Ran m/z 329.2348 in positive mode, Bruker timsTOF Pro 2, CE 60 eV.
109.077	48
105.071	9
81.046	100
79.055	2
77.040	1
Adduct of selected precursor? [M+H]+. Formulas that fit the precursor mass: C13H30F2N4O3 (-3.3 ppm), C19H28N4O (+3.7 ppm), C9H26F2N10O (+4.9 ppm), C16H32N4OS (-6.6 ppm), C18H32O5 (+7.8 ppm); 13 CHNOPSFCl formulas within 10 ppm. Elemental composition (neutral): C19H28N4O. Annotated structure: CCN(Cc1cccc(C)c1)C(=O)CN(C)Cc1ccnn1CC.
